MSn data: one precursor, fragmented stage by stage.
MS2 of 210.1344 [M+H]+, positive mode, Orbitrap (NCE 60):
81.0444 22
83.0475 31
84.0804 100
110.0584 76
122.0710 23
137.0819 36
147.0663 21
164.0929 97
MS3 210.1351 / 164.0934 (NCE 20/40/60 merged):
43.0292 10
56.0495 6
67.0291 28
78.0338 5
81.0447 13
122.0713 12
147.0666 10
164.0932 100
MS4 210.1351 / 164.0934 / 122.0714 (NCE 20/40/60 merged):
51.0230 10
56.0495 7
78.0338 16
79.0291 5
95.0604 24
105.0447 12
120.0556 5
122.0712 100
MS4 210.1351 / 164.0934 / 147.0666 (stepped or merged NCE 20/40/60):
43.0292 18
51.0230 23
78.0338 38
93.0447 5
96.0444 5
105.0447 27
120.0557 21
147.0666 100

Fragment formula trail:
C9H16N5O+, minus C2H6O gives C7H10N5+, minus CH2N2 gives C6H8N3+
C9H16N5O+, minus C2H6O gives C7H10N5+, minus H3N gives C7H7N4+
Q: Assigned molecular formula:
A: C9H15N5O
Q: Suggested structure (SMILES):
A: N=c1nc(N2CCCCC2)cc(N)n1O
Q: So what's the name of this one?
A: minoxidil
